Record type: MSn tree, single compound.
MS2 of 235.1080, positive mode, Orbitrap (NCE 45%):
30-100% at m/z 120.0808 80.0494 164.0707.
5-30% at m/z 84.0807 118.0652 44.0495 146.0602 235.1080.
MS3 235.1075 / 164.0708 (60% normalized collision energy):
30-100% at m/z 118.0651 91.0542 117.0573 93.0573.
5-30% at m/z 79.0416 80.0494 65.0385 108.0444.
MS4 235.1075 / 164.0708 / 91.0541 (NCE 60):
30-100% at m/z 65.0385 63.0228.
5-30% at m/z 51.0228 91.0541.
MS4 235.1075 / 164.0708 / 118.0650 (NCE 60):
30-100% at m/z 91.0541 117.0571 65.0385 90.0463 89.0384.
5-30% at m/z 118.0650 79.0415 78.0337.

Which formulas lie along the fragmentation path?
C12H15N2O3+, minus C3H5NO gives C9H10NO2+, minus CH2O2 gives C8H8N+
Question: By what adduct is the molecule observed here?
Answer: [M+H]+
Question: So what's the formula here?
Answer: C12H14N2O3
Question: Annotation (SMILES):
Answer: CCN1C(=O)CC(C(=O)O)C1c1cccnc1
